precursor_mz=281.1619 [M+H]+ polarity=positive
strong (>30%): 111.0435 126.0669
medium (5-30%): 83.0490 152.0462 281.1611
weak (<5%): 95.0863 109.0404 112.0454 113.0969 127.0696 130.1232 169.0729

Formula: C13H20N4O3
Fragments: 152.0462 C6H6N3O2+; 126.0669 C5H8N3O+; 111.0435 C6H7O2+
Name: 3-(5-methoxypyrimidin-4-yl)-1-[1-(oxan-4-yl)ethyl]urea
Smiles: COc1cncnc1NC(=O)NC(C)C1CCOCC1
Instrument: Bruker timsTOF Pro 2
Collision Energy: stepped 20/40/60 eV
